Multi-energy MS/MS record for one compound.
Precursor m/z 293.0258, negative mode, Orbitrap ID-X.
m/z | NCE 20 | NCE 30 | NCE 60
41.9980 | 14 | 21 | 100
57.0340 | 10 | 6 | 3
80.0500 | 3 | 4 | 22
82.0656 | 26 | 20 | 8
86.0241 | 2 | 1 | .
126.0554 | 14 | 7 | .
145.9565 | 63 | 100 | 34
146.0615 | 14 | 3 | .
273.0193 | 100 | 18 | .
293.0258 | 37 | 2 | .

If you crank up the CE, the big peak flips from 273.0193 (C11H11Cl2N2O2-) to 41.9980 (CNO-).
1. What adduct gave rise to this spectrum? [M-H]-
2. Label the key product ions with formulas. 273.0193 C11H11Cl2N2O2-, 145.9565 C5H2Cl2N-, 126.0554 C6H8NO2-, 82.0656 C5H8N-, 80.0500 C5H6N-, 41.9980 CNO-
3. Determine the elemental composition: C11H13Cl2FN2O2
4. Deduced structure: CC(C)(O)C(F)CNC(=O)c1cnc(Cl)cc1Cl
5. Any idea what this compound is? (R)-4,6-DICHLORO-N-(2-FLUORO-3-HYDROXY-3-METHYLBUTYL)NICOTINAMIDE
